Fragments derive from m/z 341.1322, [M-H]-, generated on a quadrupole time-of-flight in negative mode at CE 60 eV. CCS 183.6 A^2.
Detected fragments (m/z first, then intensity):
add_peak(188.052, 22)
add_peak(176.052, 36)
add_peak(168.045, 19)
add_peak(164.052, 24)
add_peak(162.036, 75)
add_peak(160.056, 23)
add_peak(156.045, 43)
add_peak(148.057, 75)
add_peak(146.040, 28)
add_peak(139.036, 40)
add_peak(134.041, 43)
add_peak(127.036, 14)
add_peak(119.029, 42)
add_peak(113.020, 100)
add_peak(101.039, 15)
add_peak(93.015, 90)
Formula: C16H20F2N2O4
Smiles: CN(CC(=O)O)C1CN(C(=O)CCc2cc(F)ccc2F)CC1O
